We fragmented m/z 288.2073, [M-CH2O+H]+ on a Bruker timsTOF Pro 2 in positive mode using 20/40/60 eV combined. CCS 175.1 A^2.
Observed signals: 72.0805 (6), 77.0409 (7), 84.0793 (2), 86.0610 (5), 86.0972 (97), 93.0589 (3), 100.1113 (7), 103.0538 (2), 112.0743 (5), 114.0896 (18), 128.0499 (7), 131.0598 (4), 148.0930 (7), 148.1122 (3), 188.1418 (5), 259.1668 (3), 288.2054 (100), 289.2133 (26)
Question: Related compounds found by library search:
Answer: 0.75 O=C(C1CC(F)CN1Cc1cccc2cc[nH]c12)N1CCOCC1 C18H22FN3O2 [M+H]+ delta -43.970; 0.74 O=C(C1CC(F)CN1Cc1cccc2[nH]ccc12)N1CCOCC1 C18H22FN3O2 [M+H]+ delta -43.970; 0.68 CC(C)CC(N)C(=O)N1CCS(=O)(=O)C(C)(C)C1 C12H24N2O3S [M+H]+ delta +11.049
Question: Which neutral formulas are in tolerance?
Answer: C18H27N3O2 (+0.8 ppm), C13H27F4N3O (+4.9 ppm), C11H24FN9O (+5.7 ppm), C16H26F3N3 (+8.5 ppm); 12 CHNOPSFCl formulas within 10 ppm
Question: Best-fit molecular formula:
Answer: C18H27N3O2
Question: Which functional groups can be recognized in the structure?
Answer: amide, urea, benzene ring, piperidine
Question: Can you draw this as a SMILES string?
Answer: Cc1cc(C)cc(C(C)NC(=O)N2CCC(CC(N)=O)CC2)c1
